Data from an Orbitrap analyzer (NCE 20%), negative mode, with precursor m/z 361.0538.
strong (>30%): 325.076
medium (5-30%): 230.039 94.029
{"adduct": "[M+Cl]-", "neutral_mass": "326.0837", "formula": "C16H14N4O2S", "smiles": "O=C(c1cc(-c2cccs2)[nH]n1)N1CC(Oc2cccnc2)C1"}
